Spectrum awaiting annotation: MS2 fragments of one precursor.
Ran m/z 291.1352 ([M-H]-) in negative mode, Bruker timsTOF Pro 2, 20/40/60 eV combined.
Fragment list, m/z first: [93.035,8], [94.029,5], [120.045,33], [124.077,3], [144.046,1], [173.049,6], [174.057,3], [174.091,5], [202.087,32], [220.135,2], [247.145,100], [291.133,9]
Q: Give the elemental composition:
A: C15H20N2O4
Q: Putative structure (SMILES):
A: CN(C)CC1(C(=O)N2CCc3occc3C2C(=O)O)CC1
Q: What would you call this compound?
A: 5-{1-[(dimethylamino)methyl]cyclopropanecarbonyl}-4H,5H,6H,7H-furo[3,2-c]pyridine-4-carboxylic acid
